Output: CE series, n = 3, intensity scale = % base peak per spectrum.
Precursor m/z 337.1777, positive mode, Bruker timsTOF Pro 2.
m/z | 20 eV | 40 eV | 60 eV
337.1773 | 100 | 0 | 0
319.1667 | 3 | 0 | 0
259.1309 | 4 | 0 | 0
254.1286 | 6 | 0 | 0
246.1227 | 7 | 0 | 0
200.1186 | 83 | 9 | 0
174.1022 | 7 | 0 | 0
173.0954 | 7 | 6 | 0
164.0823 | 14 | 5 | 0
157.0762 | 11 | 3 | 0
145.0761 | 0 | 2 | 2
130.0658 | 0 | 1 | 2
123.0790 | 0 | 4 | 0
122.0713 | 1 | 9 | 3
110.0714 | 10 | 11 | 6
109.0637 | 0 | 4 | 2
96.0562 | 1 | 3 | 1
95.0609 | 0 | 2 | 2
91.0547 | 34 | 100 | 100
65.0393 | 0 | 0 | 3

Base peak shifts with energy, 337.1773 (C18H21N6O+) first, then 91.0547 (C7H7+) at the top of the ramp.
{"adduct": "[M+H]+", "fragments": "200.1186 C12H14N3+, 164.0823 C8H10N3O+, 157.0762 C10H9N2+, 110.0714 C5H8N3+, 91.0547 C7H7+", "formula": "C18H20N6O", "smiles": "Cn1cc(N2CCC(Nc3cnn(Cc4ccccc4)c3)C2=O)cn1"}
